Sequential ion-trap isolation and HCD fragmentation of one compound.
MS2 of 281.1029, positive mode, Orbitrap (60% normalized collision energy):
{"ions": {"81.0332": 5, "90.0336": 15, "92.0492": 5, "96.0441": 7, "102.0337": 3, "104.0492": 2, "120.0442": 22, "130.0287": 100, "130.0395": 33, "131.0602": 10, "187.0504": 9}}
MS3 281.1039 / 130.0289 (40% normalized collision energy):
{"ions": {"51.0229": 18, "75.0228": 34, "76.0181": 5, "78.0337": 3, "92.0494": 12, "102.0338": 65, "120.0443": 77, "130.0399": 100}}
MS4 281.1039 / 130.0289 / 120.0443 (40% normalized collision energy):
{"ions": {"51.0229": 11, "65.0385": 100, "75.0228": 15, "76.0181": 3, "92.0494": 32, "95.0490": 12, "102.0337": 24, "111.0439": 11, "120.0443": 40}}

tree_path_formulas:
C15H13N4O2+, minus C7H9N3O gives C8H4NO+
Question: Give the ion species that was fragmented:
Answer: [M+H]+
Question: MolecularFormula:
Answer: C15H12N4O2
Question: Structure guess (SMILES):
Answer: c1cnccc1NC(=O)c1ccccc1-c1nc(C)no1
